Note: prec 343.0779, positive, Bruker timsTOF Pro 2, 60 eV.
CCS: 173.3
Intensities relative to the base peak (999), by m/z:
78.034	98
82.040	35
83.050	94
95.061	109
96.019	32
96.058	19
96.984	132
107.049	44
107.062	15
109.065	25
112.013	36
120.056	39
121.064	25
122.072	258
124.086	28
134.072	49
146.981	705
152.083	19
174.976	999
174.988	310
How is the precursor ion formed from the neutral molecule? [M+H]+
Anyone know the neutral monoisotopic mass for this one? 342.0695
Can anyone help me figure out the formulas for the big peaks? 174.976 C7H2ClF2O+; 146.981 C6H2ClF2+; 78.034 C5H4N+
Any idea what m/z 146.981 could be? C6H2ClF2+
Q: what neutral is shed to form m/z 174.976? C7H12N4O
MolecularFormula: C14H13ClF2N4O2
Which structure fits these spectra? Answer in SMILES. n1cnc(C2OCCC2CNC(=O)c2cc(F)c(F)cc2Cl)[nH]1
